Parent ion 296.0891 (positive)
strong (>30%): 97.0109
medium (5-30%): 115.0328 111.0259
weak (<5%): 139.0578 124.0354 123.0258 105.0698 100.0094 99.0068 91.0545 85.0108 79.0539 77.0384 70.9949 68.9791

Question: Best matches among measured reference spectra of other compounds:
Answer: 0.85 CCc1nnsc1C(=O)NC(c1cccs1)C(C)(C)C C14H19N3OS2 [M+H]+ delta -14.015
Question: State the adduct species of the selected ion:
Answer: [M+H]+
Question: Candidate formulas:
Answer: C13H17N3OS2 (+1.8 ppm), C10H18FN3O2S2 (-2.1 ppm), C18H11F2NO (+3.2 ppm), C14H18NO2PS (+7.6 ppm); 45 CHNOPSFCl formulas within 10 ppm
Question: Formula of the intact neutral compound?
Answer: C13H17N3OS2
Question: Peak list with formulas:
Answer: 115.0328 C4H7N2S+; 100.0094 C3H4N2S+; 97.0109 C5H5S+; 85.0108 C4H5S+
Question: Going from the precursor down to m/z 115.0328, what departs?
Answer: C9H11NOS
Question: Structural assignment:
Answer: CCc1nnsc1C(=O)NC(c1cccs1)C(C)C
Question: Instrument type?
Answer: Bruker timsTOF Pro 2
Question: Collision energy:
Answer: 60 eV
Question: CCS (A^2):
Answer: 167.1
